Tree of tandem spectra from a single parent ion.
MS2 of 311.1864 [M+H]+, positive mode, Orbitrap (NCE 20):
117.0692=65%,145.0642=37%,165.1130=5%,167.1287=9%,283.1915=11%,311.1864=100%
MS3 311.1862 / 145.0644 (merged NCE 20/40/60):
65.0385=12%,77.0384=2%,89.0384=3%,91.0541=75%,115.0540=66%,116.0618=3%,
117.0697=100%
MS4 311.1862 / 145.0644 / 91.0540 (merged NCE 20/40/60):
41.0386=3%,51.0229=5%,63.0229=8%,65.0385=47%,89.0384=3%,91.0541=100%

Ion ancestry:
C18H23N4O+, minus C8H14N4 gives C10H9O+, minus C3H2O gives C7H7+
Formula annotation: C18H22N4O
In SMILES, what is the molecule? Cc1nc(C2CCN(C(=O)C3(c4ccccc4)CC3)CC2)n[nH]1
